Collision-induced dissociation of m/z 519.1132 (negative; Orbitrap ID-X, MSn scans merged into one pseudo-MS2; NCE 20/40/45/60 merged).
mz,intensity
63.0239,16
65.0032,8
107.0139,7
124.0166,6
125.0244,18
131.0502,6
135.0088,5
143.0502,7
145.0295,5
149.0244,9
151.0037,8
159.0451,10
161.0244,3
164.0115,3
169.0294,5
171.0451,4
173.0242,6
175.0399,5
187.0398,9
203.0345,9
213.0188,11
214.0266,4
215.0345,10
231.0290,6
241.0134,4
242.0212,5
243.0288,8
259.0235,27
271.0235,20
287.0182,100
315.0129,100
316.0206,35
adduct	[M-H]-
formula	C24H24O13
precursor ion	C24H23O13-
rdbe	13
class	Phenylpropanoids and polyketides > Flavonoids > Flavonoid glycosides
np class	Shikimates and Phenylpropanoids / Flavonoids / Flavonols
smiles	COc1c(O)cc(-c2oc3cc(O)cc(O)c3c(=O)c2OC2OC(C)C(OC(C)=O)C(O)C2O)cc1O
